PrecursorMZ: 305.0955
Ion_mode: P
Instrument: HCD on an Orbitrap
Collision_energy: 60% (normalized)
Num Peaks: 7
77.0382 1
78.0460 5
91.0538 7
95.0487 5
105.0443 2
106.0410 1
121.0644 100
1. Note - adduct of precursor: [M+H]+
2. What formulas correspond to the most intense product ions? 121.0644 C8H9O+, 95.0487 C6H7O+, 91.0538 C7H7+, 78.0460 C6H6+
3. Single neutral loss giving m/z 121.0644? C7H8N2O2S
4. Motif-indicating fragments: 121.0644 = methoxybenzyl; 91.0538 = benzyl/tropylium
5. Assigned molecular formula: C15H16N2O3S
6. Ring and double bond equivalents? 9
7. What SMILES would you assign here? COc1ccc(CSCC(=O)NN=Cc2ccco2)cc1
